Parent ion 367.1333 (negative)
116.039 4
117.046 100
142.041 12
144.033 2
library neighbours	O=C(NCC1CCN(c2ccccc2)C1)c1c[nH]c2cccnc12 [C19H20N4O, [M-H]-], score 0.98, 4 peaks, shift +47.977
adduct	[M-H]-
neutral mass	368.1404
formula	C20H21ClN4O
fragments	142.041 C8H4N3-; 117.046 C7H5N2-
smiles	Cc1ccc(Cl)cc1N1CCC(CNC(=O)c2c[nH]c3cccnc23)C1
instrument	Bruker timsTOF Pro 2
collision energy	60 eV
ccs	193.9
